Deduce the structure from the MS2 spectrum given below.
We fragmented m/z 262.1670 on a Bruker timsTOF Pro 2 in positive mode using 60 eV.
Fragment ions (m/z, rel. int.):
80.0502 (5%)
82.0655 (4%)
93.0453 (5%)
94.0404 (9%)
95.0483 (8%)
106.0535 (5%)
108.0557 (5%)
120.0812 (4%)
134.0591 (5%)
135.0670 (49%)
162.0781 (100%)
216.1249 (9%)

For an [M+H]+ ion, the uncharged species has mass 262.1670 - 1.0073 = 261.1597 Da.
Candidate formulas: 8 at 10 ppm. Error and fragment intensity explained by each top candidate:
C13H19N5O +2.9 ppm, 100%
C11H24N3O2P -3.4 ppm, 86%
C12H24ClN3O -4.1 ppm, 55%
C12H23NO5 +8.0 ppm, 78%
Consensus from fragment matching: C13H19N5O (+2.9 ppm error, RDBE 7).
Candidate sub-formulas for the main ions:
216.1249 C11H14N5+, loss of C2H6O
162.0781 C7H8N5+, loss of C6H12O
135.0670 C6H7N4+, loss of C7H13NO
95.0483 C6H7O+, loss of C7H13N5
82.0655 C5H8N+, loss of C8H12N4O
80.0502 C5H6N+, loss of C8H14N4O
For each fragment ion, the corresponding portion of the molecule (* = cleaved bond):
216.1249 *C1(C)CCN(c2ccc3nc(C)nn3n2)C1
135.0670 *c1ccc2nc(C)nn2n1
82.0655 *N1CCC(*)(C)C1
80.0502 *N1CCC(*)(C)C1
Spectrum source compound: COCC1(C)CCN(c2ccc3nc(C)nn3n2)C1, C13H19N5O.
